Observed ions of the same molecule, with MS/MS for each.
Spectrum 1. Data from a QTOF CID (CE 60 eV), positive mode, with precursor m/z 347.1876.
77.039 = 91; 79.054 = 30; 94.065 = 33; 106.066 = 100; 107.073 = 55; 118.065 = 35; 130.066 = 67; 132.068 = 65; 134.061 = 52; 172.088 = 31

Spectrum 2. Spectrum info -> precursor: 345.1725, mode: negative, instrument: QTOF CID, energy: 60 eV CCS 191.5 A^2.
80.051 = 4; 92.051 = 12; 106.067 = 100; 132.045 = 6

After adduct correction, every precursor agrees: 346.1803 from 347.1876 as [M+H]+, 346.1798 from 345.1725 as [M-H]-.
- Determine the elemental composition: C21H22N4O
- Main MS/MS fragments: from the [M+H]+ precursor, 134.061 C8H8NO+; 132.068 C8H8N2+; 107.073 C7H9N+; 106.066 C7H8N+; 77.039 C6H5+
- Propose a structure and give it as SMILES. Cc1ccc(CC(=O)Nc2c(C)c(C3CC3)nn2-c2ccccc2)cn1
